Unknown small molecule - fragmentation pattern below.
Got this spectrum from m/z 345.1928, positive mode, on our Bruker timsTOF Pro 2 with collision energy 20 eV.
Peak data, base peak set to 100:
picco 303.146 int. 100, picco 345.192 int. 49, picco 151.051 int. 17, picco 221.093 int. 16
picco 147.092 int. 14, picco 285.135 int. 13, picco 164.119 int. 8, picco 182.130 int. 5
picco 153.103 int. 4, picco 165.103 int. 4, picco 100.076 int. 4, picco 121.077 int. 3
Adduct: [M+H]+
Formula: C18H24N4O3
Name: [(3S,4R)-4-(1-methyl-1H-pyrazol-4-yl)-1-[3-(propan-2-yloxy)pyridine-2-carbonyl]pyrrolidin-3-yl]methanol
Smiles: CC(C)Oc1cccnc1C(=O)N1CC(CO)C(c2cnn(C)c2)C1
